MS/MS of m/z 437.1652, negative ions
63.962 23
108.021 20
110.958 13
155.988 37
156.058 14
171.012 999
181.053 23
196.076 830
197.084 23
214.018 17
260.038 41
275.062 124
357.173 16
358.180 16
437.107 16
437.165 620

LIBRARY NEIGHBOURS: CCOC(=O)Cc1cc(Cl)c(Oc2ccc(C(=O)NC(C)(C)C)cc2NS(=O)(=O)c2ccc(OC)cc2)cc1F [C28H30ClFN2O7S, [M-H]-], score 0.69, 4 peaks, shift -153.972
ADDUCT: [M-H]-
FORMULA: C23H26N4O3S
FRAGMENTS: 260.038 C13H10NO3S-, 171.012 C7H7O3S-
GROUPS: methoxy, tertiary amine, aniline nitrogen, sulfonamide, benzene ring, pyridine, piperazine
SMILES: COc1ccc(S(=O)(=O)Nc2ccc(CN3CCN(c4ccccn4)CC3)cc2)cc1
INSTRUMENT: Orbitrap ID-X
COLLISION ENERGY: NCE 20/60 merged
